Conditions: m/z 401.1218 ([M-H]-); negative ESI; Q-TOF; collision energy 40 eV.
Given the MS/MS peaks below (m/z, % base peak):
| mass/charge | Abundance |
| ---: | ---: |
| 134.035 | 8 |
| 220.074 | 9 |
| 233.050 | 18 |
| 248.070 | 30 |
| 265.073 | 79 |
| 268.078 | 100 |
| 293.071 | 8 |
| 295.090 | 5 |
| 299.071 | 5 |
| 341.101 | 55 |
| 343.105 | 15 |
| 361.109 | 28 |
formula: C20H17F3N4O2
name: N-[3-(difluoromethyl)-5-methyl-1H-pyrazol-4-yl]-3-(2-fluorobenzamido)-4-methylbenzamide
smiles: Cc1ccc(C(=O)Nc2c(C(F)F)n[nH]c2C)cc1NC(=O)c1ccccc1F
